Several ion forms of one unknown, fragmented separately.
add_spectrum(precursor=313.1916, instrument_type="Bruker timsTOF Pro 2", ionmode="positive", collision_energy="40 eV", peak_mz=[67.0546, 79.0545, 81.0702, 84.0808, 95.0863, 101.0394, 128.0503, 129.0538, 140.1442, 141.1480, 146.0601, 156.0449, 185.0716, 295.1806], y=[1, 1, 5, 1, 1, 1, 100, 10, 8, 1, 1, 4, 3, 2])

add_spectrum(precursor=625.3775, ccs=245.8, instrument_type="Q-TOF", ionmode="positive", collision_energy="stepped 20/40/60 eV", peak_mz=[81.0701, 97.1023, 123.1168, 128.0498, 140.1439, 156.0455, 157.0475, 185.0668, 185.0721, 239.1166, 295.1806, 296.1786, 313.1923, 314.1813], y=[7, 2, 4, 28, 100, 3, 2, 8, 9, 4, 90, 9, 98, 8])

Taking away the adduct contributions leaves 312.1843 from 313.1916 as [M+H]+; 312.1851 from 625.3775 as [2M+H]+.
Formula	C19H24N2O2
Fragments	from the [2M+H]+ precursor, 313.1923 C19H25N2O2+, 295.1806 C19H23N2O+, 185.0721 C11H9N2O+, 140.1439 C9H18N+, 128.0498 C9H6N+
Smiles	CC(C)CC1(CO)CCCN1C(=O)c1nccc2ccccc12
